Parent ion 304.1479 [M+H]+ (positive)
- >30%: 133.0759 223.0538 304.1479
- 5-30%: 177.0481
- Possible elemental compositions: C10H20F3N3O4 (+0.1 ppm), C16H21N3OS (+0.3 ppm), C14H23FNO3P (+2.2 ppm); 12 CHNOPSFCl formulas within 5 ppm
- State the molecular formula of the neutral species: C16H21N3OS
- Please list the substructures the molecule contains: amide, piperidine, thiazole
- Any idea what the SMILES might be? Cc1ccc(-c2nc(C(=O)N3CCCCC3C)cs2)n1C
- Which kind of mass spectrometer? Orbitrap ID-X
- Collision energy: merged NCE 20/30/45/60
